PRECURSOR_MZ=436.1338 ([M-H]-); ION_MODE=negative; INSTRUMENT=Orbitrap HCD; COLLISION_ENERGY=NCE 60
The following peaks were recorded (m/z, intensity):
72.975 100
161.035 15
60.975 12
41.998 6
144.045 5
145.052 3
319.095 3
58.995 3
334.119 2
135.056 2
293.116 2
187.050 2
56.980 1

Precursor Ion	C23H22N3O4S-
Fragments	72.975 C2HOS-; 41.998 CNO-
Diagnostic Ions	41.998 = cyanate
Formula	C23H23N3O4S
Class	Benzene and substituted derivatives
Groups	amide; methoxy; thioether; benzene ring; indole
Smiles	COc1ccc2[nH]cc(CCNC(=O)c3ccc(NC(=O)C4=CSCCO4)cc3)c2c1
Name	N-(4-{[2-(5-METHOXY-1H-INDOL-3-YL)ETHYL]CARBAMOYL}PHENYL)-5,6-DIHYDRO-1,4-OXATHIINE-2-CARBOXAMIDE
